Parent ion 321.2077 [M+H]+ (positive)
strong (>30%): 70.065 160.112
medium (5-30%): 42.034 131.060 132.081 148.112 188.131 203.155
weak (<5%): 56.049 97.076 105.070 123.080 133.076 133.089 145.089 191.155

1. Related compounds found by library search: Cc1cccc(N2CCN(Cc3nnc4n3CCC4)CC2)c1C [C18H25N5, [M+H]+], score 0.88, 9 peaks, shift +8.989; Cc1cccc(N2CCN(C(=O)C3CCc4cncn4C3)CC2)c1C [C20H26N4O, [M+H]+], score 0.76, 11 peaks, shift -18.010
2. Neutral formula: C20H24N4
3. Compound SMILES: Cc1ccc(N2CCN(Cc3nc4ccccc4[nH]3)CC2)cc1C
4. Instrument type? Orbitrap ID-X
5. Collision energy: NCE 60%
